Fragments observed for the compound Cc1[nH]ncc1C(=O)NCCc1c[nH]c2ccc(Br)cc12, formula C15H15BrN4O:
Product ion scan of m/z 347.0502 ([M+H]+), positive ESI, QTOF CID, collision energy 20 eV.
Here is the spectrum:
109.0400 1.00 [C5H5N2O+]
221.9914 0.37 [C10H9BrN+]
347.0504 0.15 [C15H16BrN4O+]
239.0183 0.12 [C10H12BrN2+]
143.0736 0.03 [C10H9N+]
330.0246 0.03 [C15H13BrN3O+]
CCS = 170.8
